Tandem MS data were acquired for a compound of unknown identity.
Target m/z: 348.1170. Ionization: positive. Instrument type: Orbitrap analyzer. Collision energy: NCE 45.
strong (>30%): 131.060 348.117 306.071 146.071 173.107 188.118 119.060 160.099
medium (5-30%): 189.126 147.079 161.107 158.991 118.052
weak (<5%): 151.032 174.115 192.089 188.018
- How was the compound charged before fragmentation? [M+H]+
- Suggest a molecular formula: C17H18FN3O2S
- Enter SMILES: c1c(CNS(=O)(=O)c2ccc(F)cc2)ccc2c1ncn2CCC
- Exam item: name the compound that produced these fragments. 4-FLUORO-N-[(1-PROPYL-1H-1,3-BENZODIAZOL-5-YL)METHYL]BENZENE-1-SULFONAMIDE
